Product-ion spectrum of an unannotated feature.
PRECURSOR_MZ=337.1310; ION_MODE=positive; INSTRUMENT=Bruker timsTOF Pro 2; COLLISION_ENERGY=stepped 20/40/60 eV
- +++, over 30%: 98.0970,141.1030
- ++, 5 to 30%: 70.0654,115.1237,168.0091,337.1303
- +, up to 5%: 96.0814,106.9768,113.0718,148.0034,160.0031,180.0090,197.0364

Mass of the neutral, [M+H]+ basis: 337.1310 - 1.0073 = 336.1237 Da
Accurate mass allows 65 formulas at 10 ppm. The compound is C13H19F3N4OS (+1.7 ppm, 5 rings plus double bonds).
Product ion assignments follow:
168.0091 C5H5F3NS+, loss of C8H15N3O
141.1030 C7H13N2O+, loss of C6H7F3N2S
115.1237 C6H15N2+, loss of C7H5F3N2OS
98.0970 C6H12N+, loss of C7H8F3N3OS
96.0814 C6H10N+, loss of C7H10F3N3OS
70.0654 C4H8N+, loss of C9H12F3N3OS
Substructure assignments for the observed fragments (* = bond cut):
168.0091 *Cc1nc(C(F)(F)F)cs1
141.1030 *C(=O)NC1CCN(C)CC1
115.1237 *NC1CCN(C)CC1
98.0970 *C1CCN(C)CC1
Candidate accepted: CN1CCC(NC(=O)NCCc2nc(C(F)(F)F)cs2)CC1, C13H19F3N4OS.
